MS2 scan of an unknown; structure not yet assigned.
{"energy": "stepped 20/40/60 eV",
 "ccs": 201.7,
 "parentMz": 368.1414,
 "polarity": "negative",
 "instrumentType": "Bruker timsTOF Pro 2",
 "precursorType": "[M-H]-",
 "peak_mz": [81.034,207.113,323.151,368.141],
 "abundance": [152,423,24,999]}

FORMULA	C20H20FN3O3
SMILES	Cc1occc1C(=O)NC1CCN(C(=O)c2c[nH]c3cc(F)ccc23)CC1
